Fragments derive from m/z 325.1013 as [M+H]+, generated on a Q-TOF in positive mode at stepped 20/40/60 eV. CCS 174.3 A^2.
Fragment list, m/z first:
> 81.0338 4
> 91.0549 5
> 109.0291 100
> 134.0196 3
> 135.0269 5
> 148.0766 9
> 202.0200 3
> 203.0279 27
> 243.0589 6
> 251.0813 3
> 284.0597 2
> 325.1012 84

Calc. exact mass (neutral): 324.0932. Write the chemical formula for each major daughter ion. 243.0589 C13H11N2OS+; 203.0279 C10H7N2OS+; 148.0766 C9H10NO+; 109.0291 C6H5O2+; 81.0338 C5H5O+. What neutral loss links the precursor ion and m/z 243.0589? C5H6O. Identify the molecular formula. C18H16N2O2S. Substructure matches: amide; benzene ring; furan; thiazole. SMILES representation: C=CCN(C(=O)c1occc1C)c1nc(-c2ccccc2)cs1. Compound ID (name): 3-methyl-N-(4-phenyl-1,3-thiazol-2-yl)-N-(prop-2-en-1-yl)furan-2-carboxamide.
